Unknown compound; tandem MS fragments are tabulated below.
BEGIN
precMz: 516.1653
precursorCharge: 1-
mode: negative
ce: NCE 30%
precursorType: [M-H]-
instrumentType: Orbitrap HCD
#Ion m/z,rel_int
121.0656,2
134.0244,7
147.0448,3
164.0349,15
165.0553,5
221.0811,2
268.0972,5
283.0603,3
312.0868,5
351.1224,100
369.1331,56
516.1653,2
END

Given [M-H]-, one obtains M = 516.1653 + 1.0073 = 517.1726 Da.
Candidates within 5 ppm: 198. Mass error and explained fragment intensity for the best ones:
C23H28N5O7P -0.1 ppm, 100%
C24H28ClN5O6 -0.5 ppm, 100%
C22H24FN7O7 +0.9 ppm, 100%
C29H27NO8 -2.1 ppm, 100%
Coverage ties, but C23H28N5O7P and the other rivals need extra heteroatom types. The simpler C29H27NO8 is right (-2.1 ppm; RDBE 17).
Annotated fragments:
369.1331 C21H21O6-, loss of C8H5NO2
351.1224 C21H19O5-, loss of C8H7NO3
312.0868 C17H14NO5-, loss of C12H12O3
268.0972 C16H14NO3-, loss of C13H12O5
165.0553 C9H9O3-, loss of C20H17NO5
164.0349 C8H6NO3-, loss of C21H20O5
134.0244 C7H4NO2-, loss of C22H22O6
Substructure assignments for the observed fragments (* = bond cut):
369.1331 *Oc1ccc(C(=O)c2ccc(OC3CCCC3)cc2O)cc1CCC(=O)O
351.1224 *c1ccc(C(=O)c2ccc(OC3CCCC3)cc2O)cc1CCC(=O)O
312.0868 *c1ccc(OCc2ccc3c(=O)[nH]oc3c2)c(CCC(=O)O)c1
268.0972 *CCc1cc(*)ccc1OCc1ccc2c(=O)[nH]oc2c1
Result: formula C29H27NO8, SMILES O=C(O)CCc1cc(C(=O)c2ccc(OC3CCCC3)cc2O)ccc1OCc1ccc2c(=O)[nH]oc2c1
